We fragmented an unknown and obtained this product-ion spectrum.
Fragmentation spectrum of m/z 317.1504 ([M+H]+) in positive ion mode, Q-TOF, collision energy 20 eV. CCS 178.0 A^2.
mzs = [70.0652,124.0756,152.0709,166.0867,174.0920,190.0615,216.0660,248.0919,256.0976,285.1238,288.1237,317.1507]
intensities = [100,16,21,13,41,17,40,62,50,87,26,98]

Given [M+H]+, one obtains M = 317.1504 - 1.0073 = 316.1431 Da.
We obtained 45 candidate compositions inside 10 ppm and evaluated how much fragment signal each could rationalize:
C17H20N2O4 +2.6 ppm, 96%
C11H21N6O3P +5.8 ppm, 96%
C10H17FN8O3 +7.5 ppm, 91%
Result: C17H20N2O4 (+2.6 ppm, RDBE 9). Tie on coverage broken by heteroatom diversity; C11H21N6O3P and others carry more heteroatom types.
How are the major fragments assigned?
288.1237 C16H18NO4+, loss of CH3N
285.1238 C16H17N2O3+, loss of methanol (CH4O)
256.0976 C15H14NO3+, loss of C2H7NO
248.0919 C13H14NO4+, loss of C4H7N
216.0660 C12H10NO3+, loss of C5H11NO
190.0615 C11H10O3+, loss of C6H11N2O
174.0920 C11H12NO+, loss of C6H9NO3
152.0709 C8H10NO2+, loss of C9H11NO2
70.0652 C4H8N+, loss of C13H13NO4; pyrrolinium (proline/pyrrolidine immonium)
The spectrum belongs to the C17H20N2O4 compound COC(=O)c1ccc(C)c(NC(=O)C2CC(=O)N(C3CC3)C2)c1.
